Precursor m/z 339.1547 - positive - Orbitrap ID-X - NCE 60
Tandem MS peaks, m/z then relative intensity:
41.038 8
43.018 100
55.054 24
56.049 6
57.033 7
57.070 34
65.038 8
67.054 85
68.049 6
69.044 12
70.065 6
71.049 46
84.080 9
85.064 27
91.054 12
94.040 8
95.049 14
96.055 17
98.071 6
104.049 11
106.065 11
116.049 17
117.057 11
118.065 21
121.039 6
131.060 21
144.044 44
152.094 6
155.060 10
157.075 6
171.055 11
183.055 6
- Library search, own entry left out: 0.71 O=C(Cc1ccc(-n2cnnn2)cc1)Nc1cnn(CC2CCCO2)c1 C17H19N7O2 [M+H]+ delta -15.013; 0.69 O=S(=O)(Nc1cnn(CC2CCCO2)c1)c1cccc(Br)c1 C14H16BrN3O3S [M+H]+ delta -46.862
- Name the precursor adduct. [M+H]+
- So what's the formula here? C17H18N6O2
- Main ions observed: 71.049 C4H7O+; 67.054 C5H7+; 43.018 C2H3O+
- m/z 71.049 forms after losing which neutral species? C13H12N6O
- Are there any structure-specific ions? 57.070 = butyl cation
- Proposed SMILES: O=C(Nc1cnn(CC2CCCO2)c1)c1cn(-c2ccccc2)nn1
